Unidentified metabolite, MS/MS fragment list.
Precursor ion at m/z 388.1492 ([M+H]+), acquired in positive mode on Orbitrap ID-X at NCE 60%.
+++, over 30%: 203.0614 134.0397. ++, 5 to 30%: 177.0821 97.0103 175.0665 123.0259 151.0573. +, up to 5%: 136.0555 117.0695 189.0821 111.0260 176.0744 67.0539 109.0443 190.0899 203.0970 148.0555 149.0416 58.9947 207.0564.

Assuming [M+H]+, subtracting the adduct gives 388.1492 - 1.0073 = 387.1419 Da for the neutral.
formula_candidates=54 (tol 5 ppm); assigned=C20H22FN3O2S; error=+0.6 ppm; rdbe=11
Can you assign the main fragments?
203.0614 C11H8FN2O+, loss of C9H15NOS
177.0821 C10H10FN2+, loss of C10H13NO2S
175.0665 C10H8FN2+, loss of C10H15NO2S
151.0573 C9H11S+, loss of C11H12FN3O2
123.0259 C7H7S+, loss of C13H16FN3O2
111.0260 C6H7S+, loss of C14H16FN3O2
97.0103 C5H5S+, loss of C15H18FN3O2
Assign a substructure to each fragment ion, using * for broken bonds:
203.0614 *C(=O)c1cc(-c2ccc(F)cc2)nn1C
177.0821 *c1cc(-c2ccc(F)cc2)nn1C
175.0665 *c1cc(-c2ccc(F)cc2)nn1C
151.0573 *CCC(CC*)c1cccs1
Hence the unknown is Cn1nc(-c2ccc(F)cc2)cc1C(=O)NCCC(CCO)c1cccs1, corresponding to C20H22FN3O2S.
